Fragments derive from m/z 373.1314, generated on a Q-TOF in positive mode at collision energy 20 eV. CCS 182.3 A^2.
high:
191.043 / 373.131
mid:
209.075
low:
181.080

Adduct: [M+H]+
Formula: C16H19F3N4OS
Smiles: C1CC(c2ncc(C)s2)CCN1C(=O)c1cn(CC(F)(F)F)nc1C
Name: 4-(5-methyl-1,3-thiazol-2-yl)-1-[3-methyl-1-(2,2,2-trifluoroethyl)-1H-pyrazole-4-carbonyl]piperidine
